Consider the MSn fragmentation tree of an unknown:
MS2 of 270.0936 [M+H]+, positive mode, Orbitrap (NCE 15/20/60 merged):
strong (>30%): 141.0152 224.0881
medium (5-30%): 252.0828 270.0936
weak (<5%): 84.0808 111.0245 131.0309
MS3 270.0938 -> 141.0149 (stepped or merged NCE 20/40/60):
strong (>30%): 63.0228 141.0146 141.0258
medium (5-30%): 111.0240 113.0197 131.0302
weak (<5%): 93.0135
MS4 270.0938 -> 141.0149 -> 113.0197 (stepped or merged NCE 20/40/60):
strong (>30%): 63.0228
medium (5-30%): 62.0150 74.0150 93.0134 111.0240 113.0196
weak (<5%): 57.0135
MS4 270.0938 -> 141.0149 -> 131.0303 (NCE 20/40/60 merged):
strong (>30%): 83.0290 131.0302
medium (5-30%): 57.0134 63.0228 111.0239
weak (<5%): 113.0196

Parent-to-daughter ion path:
C13H14F2NO3+ -(C6H11NO2)-> C7H3F2O+ -(CO)-> C6H3F2+
- What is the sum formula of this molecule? C13H13F2NO3
- Annotated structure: O=C(NC1(C(=O)O)CCCC1)c1cc(F)ccc1F
